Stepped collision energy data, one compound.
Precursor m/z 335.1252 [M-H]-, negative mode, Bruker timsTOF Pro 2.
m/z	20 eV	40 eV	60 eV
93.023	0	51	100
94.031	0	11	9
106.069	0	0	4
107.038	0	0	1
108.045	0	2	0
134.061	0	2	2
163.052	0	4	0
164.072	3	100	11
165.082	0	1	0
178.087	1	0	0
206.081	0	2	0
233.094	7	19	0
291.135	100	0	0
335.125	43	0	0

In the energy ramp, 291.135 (C15H19N2O4-) starts as the base peak and 93.023 (C5H3NO-) ends as it.
FRAGMENTS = 291.135 C15H19N2O4-; 233.094 C12H13N2O3-; 164.072 C9H10NO2-; 94.031 C5H4NO-; 93.023 C5H3NO-
FORMULA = C16H20N2O6
NAME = 2-{4-[2-(oxolan-3-yloxy)pyridine-4-carbonyl]morpholin-3-yl}acetic acid
SMILES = O=C(O)CC1COCCN1C(=O)c1ccnc(OC2CCOC2)c1
